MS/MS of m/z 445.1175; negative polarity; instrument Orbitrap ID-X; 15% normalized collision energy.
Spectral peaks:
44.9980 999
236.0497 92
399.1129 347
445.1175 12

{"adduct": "[M+HCOO]-", "candidate_formulas": "C14H21ClN8O2S (-0.9 ppm), C19H17FN4O5 (+2.5 ppm), C12H25N4O7PS (+2.9 ppm), C19H20N4O4S (-3.1 ppm); 88 CHNOPSFCl formulas within 5 ppm", "formula": "C19H20N4O4S", "fragments": "399.1129 C19H19N4O4S-, 236.0497 C10H10N3O2S-", "smiles": "C1CC1N1C(=O)CSc2cnn(CC(=O)NCc3cccc(OC)c3)c(=O)c21"}
